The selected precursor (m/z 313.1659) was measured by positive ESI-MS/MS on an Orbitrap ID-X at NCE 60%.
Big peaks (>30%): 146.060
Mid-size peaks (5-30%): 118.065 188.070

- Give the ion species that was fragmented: [M+H]+
- Formula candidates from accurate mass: C17H20N4O2 (0.0 ppm), C9H24N6O4S (+2.1 ppm), C14H29FO2S2 (-2.2 ppm); 17 CHNOPSFCl formulas within 5 ppm
- From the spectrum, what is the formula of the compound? C17H20N4O2
- Formula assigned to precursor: C17H21N4O2+
- What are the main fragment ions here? 188.070 C11H10NO2+, 146.060 C9H8NO+, 118.065 C8H8N+
- Candidate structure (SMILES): CC(=O)N1CCc2cc(C(=O)Nc3c(C)c(C)nn3C)ccc21
